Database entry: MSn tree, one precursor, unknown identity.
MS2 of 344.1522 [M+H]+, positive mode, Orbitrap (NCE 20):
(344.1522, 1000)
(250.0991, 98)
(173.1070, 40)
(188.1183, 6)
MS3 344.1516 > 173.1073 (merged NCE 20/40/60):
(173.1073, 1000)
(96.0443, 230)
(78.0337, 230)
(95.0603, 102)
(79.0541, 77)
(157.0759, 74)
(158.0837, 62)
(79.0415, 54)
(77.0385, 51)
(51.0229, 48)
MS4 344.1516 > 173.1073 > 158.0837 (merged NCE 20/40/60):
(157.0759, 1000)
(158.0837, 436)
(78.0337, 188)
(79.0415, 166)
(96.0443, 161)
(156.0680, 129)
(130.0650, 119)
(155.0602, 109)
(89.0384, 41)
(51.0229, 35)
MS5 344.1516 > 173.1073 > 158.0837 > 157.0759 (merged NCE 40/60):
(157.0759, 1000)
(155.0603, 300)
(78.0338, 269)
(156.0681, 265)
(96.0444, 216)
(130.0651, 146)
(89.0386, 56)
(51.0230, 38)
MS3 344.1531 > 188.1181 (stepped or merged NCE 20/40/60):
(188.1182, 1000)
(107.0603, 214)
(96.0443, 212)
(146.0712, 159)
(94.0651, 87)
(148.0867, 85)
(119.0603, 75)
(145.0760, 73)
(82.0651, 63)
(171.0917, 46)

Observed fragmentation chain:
C19H23ClN3O+ -(C8H10ClNO)-> C11H13N2+ -(CH3)-> C10H10N2+ -(H)-> C10H9N2+
C19H23ClN3O+ -(C8H9ClO)-> C11H14N3+
Formula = C19H22ClN3O
Smiles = COc1cccc(CN2CCC3CN(c4ccccn4)CC32)c1Cl
